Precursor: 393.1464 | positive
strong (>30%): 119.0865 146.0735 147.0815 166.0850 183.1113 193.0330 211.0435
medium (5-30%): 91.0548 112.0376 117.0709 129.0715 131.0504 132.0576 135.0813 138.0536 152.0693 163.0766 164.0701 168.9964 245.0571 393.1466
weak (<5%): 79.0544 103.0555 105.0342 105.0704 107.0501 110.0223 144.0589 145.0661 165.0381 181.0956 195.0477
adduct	[M+H]+
formula	C17H23F3N2O3S
fragments	211.0435 C10H11O3S+, 183.1113 C7H14F3N2+, 168.9964 C7H5O3S+, 152.0693 C6H9F3N+, 138.0536 C5H7F3N+
smiles	CC1(C)Cc2cccc(S(=O)(=O)NCC3CCN(CC(F)(F)F)C3)c2O1
instrument	Bruker timsTOF Pro 2
collision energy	40 eV
ccs	186.4
